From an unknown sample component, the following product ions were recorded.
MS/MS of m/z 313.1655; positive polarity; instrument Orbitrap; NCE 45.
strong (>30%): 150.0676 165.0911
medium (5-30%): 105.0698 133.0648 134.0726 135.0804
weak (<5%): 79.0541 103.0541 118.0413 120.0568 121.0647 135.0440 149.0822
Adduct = [M+H]+
Fragments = 165.0911 C10H13O2+; 150.0676 C9H10O2+; 135.0804 C9H11O+; 134.0726 C9H10O+; 133.0648 C9H9O+; 105.0698 C8H9+
Formula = C17H20N4O2
Rdbe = 10
Smiles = COc1ccc(CCNc2nccn3nc(C)cc23)cc1OC
